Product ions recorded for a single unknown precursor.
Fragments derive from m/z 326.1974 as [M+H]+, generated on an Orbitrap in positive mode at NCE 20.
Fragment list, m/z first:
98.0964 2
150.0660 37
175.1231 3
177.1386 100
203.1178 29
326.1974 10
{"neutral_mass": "325.1903", "fragments": "203.1178 C12H15N2O+; 177.1386 C11H17N2+; 175.1231 C11H15N2+; 150.0660 C7H8N3O+", "formula": "C18H23N5O", "groups": "urea, pyridine, pyrimidine", "smiles": "Cc1nccc(CNC(=O)N2CCCCCC2c2ccncc2)n1"}
